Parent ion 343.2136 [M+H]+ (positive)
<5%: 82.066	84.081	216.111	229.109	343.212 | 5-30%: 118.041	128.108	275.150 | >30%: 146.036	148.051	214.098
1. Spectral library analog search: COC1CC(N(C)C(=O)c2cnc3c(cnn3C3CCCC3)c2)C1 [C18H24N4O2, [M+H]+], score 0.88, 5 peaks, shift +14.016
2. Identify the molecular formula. C19H26N4O2
3. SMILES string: CCOC1CCCN(C(=O)c2cnc3c(cnn3C3CCCC3)c2)C1
4. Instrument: Bruker timsTOF Pro 2
5. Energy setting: 40 eV
6. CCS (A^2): 189.0
